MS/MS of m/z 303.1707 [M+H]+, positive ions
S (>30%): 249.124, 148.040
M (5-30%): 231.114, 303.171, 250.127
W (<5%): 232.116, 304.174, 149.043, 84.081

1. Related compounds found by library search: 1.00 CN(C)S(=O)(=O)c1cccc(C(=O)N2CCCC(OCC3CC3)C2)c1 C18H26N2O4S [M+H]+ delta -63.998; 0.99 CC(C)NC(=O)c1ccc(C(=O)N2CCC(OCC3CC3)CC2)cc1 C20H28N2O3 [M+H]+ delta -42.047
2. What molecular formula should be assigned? C17H22N2O3
3. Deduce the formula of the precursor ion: C17H23N2O3+
4. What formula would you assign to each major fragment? 249.124 C13H17N2O3+, 231.114 C13H15N2O2+, 148.040 C8H6NO2+
5. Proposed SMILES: NC(=O)c1cccc(C(=O)N2CCCC(OCC3CC3)C2)c1
6. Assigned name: 3-[3-(cyclopropylmethoxy)piperidine-1-carbonyl]benzamide
7. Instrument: Bruker timsTOF Pro 2
8. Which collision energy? 20 eV
9. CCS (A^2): 172.5
